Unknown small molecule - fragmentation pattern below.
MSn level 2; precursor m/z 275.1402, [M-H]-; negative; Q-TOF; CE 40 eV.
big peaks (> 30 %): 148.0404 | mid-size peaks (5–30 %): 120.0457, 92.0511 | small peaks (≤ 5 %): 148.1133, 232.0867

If [M-H]- is correct, the neutral compound is 275.1402 + 1.0073 = 276.1475 Da.
Candidates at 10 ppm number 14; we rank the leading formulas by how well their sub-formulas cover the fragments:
C15H20N2O3 +0.3 ppm, 100%
C8H20N8OS -2.2 ppm, 99%
C10H21ClN6O +3.4 ppm, 92%
C9H21N6O2P +4.0 ppm, 17%
C13H17FN6 -8.7 ppm, 17%
Result: C15H20N2O3 (+0.3 ppm, RDBE 7). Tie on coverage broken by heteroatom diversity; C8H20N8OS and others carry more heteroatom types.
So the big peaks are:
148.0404 C8H6NO2-, loss of C7H13NO
120.0457 C7H6NO-, loss of C8H13NO2
92.0511 C6H6N-, loss of C9H13NO3
Proposed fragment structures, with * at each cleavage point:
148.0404 *Oc1ccc(NC(*)=O)cc1C
120.0457 *Nc1ccc(O*)c(C)c1
Match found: C15H20N2O3 / Cc1cc(NC(=O)C2CCC(=O)N2)ccc1OC(C)C
